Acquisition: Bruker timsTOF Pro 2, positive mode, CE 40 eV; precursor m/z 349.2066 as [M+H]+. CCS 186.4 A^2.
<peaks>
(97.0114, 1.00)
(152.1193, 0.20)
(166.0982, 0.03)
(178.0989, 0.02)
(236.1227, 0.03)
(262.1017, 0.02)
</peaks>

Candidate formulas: C15H26F6N2 (-2.0 ppm), C18H28N4OS (+2.7 ppm), C11H25FN10S (+7.1 ppm), C9H27F2N8O2P (+8.8 ppm), C18H25FN4O2 (+9.1 ppm); 30 CHNOPSFCl formulas within 10 ppm. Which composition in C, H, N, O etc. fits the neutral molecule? C18H28N4OS. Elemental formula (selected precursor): C18H29N4OS+. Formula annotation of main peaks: 97.0114 C5H5S+. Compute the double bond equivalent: 7. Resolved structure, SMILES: c1c(C(C)(C)C)nn(C(C)(C)C)c1NC(=O)N(C)Cc1cccs1.
